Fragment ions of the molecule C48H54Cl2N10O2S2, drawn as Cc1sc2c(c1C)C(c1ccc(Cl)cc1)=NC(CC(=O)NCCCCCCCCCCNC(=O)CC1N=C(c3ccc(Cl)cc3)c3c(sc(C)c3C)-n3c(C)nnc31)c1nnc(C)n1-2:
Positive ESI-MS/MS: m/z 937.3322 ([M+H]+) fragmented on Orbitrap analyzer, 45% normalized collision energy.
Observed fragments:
- 341.0621	100.0 = C17H14ClN4S+
- 383.0732	61.4 = C19H16ClN4OS+
- 218.0743	36.5
- 246.0695	27.4
- 289.0560	20.2
- 314.0515	18.8 = C16H13ClN3S+
- 355.0761	13.8
- 327.0729	9.0
